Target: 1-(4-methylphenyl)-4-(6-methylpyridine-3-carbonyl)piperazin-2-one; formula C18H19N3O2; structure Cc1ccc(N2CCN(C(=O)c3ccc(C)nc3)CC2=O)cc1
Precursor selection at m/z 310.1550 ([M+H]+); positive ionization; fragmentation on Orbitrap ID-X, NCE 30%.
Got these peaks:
110.0598  3, 119.0728  3, 120.0442  100, 134.0962  26, 137.0708  4, 146.0963  55, 163.0865  4, 253.1337  15, 282.1606  3, 310.1557  10
